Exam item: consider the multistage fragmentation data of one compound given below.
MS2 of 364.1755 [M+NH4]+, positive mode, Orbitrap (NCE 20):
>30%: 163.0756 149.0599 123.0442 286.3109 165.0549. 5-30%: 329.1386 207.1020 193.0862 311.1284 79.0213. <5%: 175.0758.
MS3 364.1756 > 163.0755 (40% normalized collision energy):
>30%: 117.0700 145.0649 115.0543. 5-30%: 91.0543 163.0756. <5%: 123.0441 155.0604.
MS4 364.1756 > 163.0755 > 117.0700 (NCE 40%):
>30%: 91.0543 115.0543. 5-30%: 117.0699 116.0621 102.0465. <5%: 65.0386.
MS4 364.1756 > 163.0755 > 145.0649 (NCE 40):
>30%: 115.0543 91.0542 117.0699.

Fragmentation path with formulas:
C19H26NO6+ -(C9H15NO4)-> C10H11O2+ -(CH2O2)-> C9H9+
C19H26NO6+ -(C9H15NO4)-> C10H11O2+ -(H2O)-> C10H9O+
Formula	C19H22O6
Class	Linear diarylheptanoids
Smiles	O=C(CCc1ccc(O)c(O)c1)CCC(O)Cc1ccc(O)c(O)c1
